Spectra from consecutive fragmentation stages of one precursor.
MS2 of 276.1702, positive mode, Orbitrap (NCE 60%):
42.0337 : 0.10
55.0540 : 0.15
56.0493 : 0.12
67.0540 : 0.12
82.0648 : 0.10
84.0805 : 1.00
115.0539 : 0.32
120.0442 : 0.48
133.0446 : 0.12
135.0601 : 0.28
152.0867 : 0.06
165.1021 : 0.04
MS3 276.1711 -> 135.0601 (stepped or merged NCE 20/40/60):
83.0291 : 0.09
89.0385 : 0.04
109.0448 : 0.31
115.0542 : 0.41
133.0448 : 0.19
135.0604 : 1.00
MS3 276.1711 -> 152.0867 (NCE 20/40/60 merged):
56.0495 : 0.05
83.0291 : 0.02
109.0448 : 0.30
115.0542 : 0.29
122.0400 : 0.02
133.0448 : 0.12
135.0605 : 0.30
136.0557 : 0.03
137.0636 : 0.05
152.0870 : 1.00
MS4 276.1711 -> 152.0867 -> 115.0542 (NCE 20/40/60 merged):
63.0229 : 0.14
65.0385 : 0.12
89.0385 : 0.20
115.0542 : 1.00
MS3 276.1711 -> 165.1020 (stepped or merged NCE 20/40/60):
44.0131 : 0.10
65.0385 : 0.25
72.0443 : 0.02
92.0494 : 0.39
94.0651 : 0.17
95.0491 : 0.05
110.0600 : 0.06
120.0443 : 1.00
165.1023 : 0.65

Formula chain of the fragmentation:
C15H22N3O2+ -(C6H9NO)-> C9H13N2O+
{"adduct": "[M+H]+", "formula": "C15H21N3O2", "smiles": "CCNC(=O)c1ccc(NC(=O)C2(C)CCNC2)cc1"}
